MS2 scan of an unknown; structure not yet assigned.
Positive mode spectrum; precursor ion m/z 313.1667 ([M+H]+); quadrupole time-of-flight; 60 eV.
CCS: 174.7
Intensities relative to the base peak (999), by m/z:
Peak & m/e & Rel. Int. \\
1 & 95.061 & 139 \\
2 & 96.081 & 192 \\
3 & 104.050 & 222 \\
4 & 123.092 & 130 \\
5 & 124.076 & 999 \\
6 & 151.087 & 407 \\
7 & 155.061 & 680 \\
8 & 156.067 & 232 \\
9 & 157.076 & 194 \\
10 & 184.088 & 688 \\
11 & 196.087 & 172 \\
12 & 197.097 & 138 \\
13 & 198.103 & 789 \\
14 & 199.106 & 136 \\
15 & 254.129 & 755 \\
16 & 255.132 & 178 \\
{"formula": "C17H20N4O2", "smiles": "NC(=O)CC1(O)CCCN(c2ccnc(-c3ccccc3)n2)C1"}
